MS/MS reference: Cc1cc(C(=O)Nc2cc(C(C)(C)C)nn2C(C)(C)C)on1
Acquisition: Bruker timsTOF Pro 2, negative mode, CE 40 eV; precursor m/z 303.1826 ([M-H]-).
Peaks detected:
78.0226; 52 [C4H2N2-] | 105.0327; 43 | 146.0719; 68 [C8H8N3-] | 148.0880; 43 [C8H10N3-] | 161.0958; 962 | 162.1038; 1000 | 164.0824; 188 [C8H10N3O-] | 218.1672; 737
Ion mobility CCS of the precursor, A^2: 183.7
